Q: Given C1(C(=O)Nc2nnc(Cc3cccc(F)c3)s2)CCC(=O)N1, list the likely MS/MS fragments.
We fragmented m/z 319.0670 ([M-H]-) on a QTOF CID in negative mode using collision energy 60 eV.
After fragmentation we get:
Medium (5-30%): m/z 81.0455 [C4H5N2-] 82.0289 [C4H4NO-] 109.0400 [C5H5N2O-] 110.0245 [C5H4NO2-] 125.0364 [C5H5N2O2-]
Strong (>30%): m/z 152.0465
